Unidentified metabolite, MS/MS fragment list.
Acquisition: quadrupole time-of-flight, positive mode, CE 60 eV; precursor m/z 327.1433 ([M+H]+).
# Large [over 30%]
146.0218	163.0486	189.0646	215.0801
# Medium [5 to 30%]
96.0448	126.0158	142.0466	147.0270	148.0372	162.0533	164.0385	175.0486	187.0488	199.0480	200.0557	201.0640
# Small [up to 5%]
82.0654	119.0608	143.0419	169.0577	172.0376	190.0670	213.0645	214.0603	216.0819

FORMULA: C15H17F3N4O
SMILES: Cc1cc(CN2CCN(c3ccc(C(F)(F)F)cn3)CC2)on1
